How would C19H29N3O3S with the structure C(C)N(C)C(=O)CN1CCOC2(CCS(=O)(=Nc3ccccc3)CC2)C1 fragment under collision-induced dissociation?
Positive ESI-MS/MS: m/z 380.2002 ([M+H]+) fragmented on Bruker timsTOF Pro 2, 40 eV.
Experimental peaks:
92.0501 28.4
124.0764 19.2
126.0920 29.0
138.0920 12.2
140.1078 20.9
143.1184 17.5
152.1078 41.8
154.1236 17.9
186.0953 17.3
202.0903 100.0
271.1487 8.5
293.1332 40.3
Collision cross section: 191.6
